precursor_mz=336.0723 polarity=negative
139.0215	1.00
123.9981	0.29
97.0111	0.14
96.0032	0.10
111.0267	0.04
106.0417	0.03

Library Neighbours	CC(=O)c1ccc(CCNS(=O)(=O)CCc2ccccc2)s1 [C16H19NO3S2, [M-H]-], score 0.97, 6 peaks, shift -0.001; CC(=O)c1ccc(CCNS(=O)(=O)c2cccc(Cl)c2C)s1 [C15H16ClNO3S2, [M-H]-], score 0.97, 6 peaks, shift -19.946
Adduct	[M-H]-
Formula	C16H19NO3S2
Groups	ketone; sulfonamide; benzene ring; thiophene
Smiles	CC(=O)c1ccc(CCNS(=O)(=O)Cc2cccc(C)c2)s1
Instrument	Orbitrap ID-X
Collision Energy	NCE 60
